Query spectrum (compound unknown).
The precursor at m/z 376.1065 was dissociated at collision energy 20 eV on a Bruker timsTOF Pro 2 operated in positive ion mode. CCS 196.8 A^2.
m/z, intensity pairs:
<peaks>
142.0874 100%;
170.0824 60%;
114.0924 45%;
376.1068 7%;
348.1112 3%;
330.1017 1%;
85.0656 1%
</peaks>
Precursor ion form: [M+H]+. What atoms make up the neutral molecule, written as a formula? C18H18ClN3O4. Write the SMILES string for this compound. o1c(-c2noc(CN3CCCCC(O)C3=O)n2)cc2cc(Cl)cc(C)c12.
